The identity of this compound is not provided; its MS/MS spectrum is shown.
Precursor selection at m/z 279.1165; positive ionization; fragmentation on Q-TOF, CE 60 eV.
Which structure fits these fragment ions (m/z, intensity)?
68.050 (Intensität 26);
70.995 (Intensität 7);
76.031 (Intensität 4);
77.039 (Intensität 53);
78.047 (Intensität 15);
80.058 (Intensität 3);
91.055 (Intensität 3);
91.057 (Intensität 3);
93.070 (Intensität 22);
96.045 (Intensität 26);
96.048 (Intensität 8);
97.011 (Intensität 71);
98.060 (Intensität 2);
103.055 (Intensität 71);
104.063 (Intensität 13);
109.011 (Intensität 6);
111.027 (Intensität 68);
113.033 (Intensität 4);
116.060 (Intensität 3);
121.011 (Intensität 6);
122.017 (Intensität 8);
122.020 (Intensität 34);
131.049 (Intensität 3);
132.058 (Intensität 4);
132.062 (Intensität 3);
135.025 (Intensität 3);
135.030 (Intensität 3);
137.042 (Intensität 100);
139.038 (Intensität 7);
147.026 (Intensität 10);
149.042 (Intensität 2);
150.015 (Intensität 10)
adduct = [M+H]+
formula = C14H18N2O2S
smiles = Cc1ccc(C2CC2C(=O)NCC(=O)NC2CC2)s1
